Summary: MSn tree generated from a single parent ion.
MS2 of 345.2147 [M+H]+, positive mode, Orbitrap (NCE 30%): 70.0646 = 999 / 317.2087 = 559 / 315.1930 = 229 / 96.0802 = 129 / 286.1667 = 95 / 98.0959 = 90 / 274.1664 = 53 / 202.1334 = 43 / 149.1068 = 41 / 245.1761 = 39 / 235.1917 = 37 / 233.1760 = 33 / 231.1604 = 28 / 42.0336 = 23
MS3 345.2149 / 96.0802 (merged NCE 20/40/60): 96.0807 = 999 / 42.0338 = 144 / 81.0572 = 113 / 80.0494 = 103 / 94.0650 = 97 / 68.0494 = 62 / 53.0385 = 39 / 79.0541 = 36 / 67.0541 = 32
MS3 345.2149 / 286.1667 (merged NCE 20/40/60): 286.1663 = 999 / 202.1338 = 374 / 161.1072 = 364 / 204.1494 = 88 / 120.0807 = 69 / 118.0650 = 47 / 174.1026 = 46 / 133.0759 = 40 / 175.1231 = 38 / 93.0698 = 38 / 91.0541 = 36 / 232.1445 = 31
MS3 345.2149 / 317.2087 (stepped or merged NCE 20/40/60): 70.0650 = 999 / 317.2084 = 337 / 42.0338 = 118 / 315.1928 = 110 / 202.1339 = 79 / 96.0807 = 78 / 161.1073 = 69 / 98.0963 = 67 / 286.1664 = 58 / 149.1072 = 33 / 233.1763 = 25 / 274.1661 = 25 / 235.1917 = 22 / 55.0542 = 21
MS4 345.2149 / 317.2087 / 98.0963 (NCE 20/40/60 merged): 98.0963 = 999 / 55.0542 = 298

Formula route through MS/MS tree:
C16H25N8O+, minus C10H15N7O gives C6H10N+
C16H25N8O+, minus N2 gives C16H25N6O+, minus C10H13N5O gives C6H12N+
1. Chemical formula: C16H24N8O
2. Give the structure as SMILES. Cc1nc(C2CCN(C)CC2)c2n1CCN(C(=O)Cn1cnnn1)C2
